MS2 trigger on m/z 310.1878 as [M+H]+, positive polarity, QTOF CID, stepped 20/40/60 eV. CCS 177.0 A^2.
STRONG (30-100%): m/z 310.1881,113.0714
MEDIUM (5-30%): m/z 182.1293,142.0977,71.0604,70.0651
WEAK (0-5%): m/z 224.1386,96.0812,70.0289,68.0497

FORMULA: C14H23N5O3
SMILES: CCn1cc(OC2CN(CCN3CCNC3=O)CC2O)cn1
